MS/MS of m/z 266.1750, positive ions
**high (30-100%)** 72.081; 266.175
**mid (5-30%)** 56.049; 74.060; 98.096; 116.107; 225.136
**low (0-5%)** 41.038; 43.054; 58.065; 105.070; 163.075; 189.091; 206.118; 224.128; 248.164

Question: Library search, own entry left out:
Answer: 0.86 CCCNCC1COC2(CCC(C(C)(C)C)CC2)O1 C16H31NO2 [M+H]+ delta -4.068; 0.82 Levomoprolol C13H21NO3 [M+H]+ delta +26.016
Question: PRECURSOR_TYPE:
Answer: [M+H]+
Question: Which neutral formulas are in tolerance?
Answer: C15H23NO3 (-0.3 ppm), C13H25F2NS (+0.6 ppm), C8H23N7OS (-2.9 ppm), C10H24ClN5O (+3.0 ppm); 6 CHNOPSFCl formulas within 5 ppm
Question: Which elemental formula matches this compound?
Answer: C15H23NO3
Question: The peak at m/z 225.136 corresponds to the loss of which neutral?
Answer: C3H5
Question: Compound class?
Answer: Benzenoids > Phenol ethers
Question: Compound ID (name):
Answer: oxprenolol
Question: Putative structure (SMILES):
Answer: C=CCOc1ccccc1OCC(O)CNC(C)C
Question: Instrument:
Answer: Orbitrap ID-X
Question: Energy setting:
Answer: NCE 20/30/60 merged
